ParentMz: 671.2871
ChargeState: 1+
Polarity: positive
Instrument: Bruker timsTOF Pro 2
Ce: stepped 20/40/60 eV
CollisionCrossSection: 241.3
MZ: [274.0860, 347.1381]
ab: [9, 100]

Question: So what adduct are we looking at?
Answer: [2M+Na]+
Question: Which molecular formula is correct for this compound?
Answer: C16H21FN2O4
Question: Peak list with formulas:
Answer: 347.1381 C16H21FN2NaO4+
